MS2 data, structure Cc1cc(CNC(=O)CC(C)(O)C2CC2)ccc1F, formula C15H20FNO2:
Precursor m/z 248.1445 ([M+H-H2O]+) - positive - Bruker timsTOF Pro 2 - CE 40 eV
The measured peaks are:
123.0613:100[C8H8F+] 103.0548:11 77.0388:8[C6H5+] 97.0456:2[C6H6F+]
CCS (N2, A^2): 160.1
